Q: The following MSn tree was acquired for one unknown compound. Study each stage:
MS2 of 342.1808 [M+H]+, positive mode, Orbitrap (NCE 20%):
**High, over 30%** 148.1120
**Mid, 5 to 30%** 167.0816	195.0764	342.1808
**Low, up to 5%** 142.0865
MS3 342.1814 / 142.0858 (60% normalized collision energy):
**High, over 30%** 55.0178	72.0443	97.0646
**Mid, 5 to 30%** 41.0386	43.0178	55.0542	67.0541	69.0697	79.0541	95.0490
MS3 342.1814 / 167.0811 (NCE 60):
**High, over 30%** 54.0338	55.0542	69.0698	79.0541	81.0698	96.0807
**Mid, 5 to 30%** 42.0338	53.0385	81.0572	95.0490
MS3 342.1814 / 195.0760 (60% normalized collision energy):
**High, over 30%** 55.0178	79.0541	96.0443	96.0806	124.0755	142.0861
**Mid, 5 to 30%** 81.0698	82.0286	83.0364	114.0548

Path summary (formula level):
C19H24N3O3+, minus C12H12N2O gives C7H12NO2+
C19H24N3O3+, minus C11H13NO gives C8H11N2O2+
C19H24N3O3+, minus C10H13N gives C9H11N2O3+
Q: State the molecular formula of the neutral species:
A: C19H23N3O3
Q: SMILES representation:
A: Cc1cccc2c1CCN(C(=O)C1CCC3(CC1)NC(=O)NC3=O)C2
